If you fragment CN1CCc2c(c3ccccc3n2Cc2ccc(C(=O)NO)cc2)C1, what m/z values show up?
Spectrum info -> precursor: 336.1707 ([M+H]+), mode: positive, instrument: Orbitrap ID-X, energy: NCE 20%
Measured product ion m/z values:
intense at m/z 293.1288.
moderate at m/z 44.0493.
faint at m/z 132.0440.
